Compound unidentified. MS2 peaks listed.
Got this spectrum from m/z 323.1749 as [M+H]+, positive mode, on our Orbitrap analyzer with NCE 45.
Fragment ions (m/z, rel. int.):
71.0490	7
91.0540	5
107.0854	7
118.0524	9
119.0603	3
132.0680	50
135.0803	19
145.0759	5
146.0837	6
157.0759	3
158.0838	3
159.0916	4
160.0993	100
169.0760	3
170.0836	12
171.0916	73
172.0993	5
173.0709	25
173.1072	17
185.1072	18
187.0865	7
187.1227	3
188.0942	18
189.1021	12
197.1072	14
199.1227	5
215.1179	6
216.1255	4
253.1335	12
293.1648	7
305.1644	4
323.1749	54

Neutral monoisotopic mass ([M+H]+): 323.1749 - 1.0073 = 322.1676 Da
With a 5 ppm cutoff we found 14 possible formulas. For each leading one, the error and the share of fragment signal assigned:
C10H20F2N8O2 -0.3 ppm, 92%
C20H22N2O2 -1.6 ppm, 100%
C13H19FN8O +3.2 ppm, 98%
Preferred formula C20H22N2O2 -- -1.6 ppm, RDBE 11, strongest fragment support.
The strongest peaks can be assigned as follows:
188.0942 C11H12N2O+, loss of C9H11O
185.1072 C12H13N2+, loss of C8H10O2
173.0709 C10H9N2O+, loss of C10H14O
171.0916 C11H11N2+, loss of C9H12O2
160.0993 C10H12N2+, loss of C10H11O2
135.0803 C9H11O+, loss of C11H12N2O
132.0680 C8H8N2+, loss of C12H15O2
Assign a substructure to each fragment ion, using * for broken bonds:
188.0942 *n1c(C2CCCO2)nc2ccccc21
135.0803 *CCOc1ccccc1C
132.0680 *Cn1c(*)nc2ccccc21
What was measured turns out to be Cc1ccccc1OCCn1c(C2CCCO2)nc2ccccc21, i.e. C20H22N2O2.
